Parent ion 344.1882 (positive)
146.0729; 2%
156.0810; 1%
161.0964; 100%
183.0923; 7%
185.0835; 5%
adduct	[M]+
neutral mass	344.1889
candidate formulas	C23H24N2O (-0.3 ppm), C13H22F2N8O (+0.8 ppm), C15H28N4O3S (+1.6 ppm), C12H26F2N4O5 (+4.7 ppm); 19 CHNOPSFCl formulas within 5 ppm
formula	C23H24N2O
fragments	183.0923 C12H11N2+, 161.0964 C11H13O+
smiles	CC(C)(C)c1ccc(C(=O)Nc2ccc(Nc3ccccc3)cc2)cc1
instrument	Orbitrap ID-X
collision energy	NCE 45%
